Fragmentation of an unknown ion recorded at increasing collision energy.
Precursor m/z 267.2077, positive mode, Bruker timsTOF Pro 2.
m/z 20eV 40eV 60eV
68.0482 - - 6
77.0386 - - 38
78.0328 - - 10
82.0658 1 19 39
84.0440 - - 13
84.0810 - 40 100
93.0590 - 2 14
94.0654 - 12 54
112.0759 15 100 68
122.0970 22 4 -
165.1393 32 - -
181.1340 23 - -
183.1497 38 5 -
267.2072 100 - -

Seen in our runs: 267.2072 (C15H27N2O2+) tops the low-energy scan, 84.0810 (C5H10N+) tops the high-energy scan.
{"adduct": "[M+H]+", "fragments": "183.1497 C10H19N2O+, 181.1340 C10H17N2O+, 165.1393 C10H17N2+, 122.0970 C8H12N+, 112.0759 C6H10NO+, 94.0654 C6H8N+, 93.0590 C6H7N+, 84.0810 C5H10N+", "formula": "C15H26N2O2", "smiles": "CC(C)(C)C(=O)N1CCC(C(=O)NCC2CC2)CC1"}
